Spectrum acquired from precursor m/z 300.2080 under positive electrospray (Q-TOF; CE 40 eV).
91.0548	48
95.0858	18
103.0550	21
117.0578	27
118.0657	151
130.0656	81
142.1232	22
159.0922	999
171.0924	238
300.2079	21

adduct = [M+H]+
candidate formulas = C16H30NO2P (-2.3 ppm), C17H30ClNO (-2.9 ppm), C18H25N3O (+3.2 ppm); 11 CHNOPSFCl formulas within 10 ppm
formula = C18H25N3O
groups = alcohol, secondary amine, benzene ring, imidazole
smiles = Cc1ncc(CNC2CCCC2(C)CO)n1-c1ccccc1
